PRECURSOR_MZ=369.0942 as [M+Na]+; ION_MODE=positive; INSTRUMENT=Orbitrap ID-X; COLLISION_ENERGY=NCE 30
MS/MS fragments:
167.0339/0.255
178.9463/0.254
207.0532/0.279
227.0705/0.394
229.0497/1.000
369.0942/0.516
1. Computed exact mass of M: 346.1053
2. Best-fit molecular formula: C18H18O7
3. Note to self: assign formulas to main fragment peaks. 227.0705 C14H11O3+; 167.0339 C8H7O4+
4. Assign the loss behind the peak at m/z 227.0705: C4H7NaO4
5. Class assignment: Benzene and substituted derivatives / Benzophenones
6. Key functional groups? ester; ketone; phenol; methoxy; benzene ring
7. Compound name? Monomethylsulochrin
8. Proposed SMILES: COC(=O)c1cc(O)cc(OC)c1C(=O)c1c(O)cc(C)cc1OC
